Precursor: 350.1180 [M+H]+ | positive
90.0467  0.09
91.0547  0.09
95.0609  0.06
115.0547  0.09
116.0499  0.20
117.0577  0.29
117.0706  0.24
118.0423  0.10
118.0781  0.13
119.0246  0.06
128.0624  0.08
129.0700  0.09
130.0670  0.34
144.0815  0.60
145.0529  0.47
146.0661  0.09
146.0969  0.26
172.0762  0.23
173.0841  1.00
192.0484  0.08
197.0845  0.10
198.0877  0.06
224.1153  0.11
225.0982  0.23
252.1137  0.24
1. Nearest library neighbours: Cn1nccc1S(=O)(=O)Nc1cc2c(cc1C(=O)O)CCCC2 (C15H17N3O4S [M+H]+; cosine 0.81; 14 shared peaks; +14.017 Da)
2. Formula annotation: C16H19N3O4S
3. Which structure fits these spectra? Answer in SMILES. Cc1cnn(C)c1S(=O)(=O)Nc1cc2c(cc1C(=O)O)CCCC2
4. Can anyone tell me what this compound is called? 3-(1,4-dimethyl-1H-pyrazole-5-sulfonamido)-5,6,7,8-tetrahydronaphthalene-2-carboxylic acid
5. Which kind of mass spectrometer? Bruker timsTOF Pro 2
6. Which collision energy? 60 eV
7. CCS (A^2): 176.4
